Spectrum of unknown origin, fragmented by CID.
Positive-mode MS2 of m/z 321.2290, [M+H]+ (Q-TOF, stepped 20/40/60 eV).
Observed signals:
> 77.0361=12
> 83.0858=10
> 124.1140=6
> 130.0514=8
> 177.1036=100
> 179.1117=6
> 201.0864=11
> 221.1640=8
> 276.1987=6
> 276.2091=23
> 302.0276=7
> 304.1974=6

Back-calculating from [M+H]+, 321.2290 - 1.0073 yields a neutral mass of 320.2217 Da.
10 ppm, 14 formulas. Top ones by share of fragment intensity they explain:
C17H28N4O2 +1.6 ppm, 77%
C14H29FN4O3 -2.0 ppm, 72%
C14H32N4O2S -9.0 ppm, 69%
C17H28N4O2 accounts for the largest share of fragment intensity and is selected (+1.6 ppm, RDBE 6).
Fragment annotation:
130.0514 C8H6N2+, loss of C9H23N2O2
83.0858 C6H11+, loss of C11H18N4O2
Annotation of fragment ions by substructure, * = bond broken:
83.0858 *C1CCCCC1
The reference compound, CCC(NC(=O)c1cc(C2CCCCC2)n[nH]1)(C(N)=O)C(C)C, has the formula C17H28N4O2.
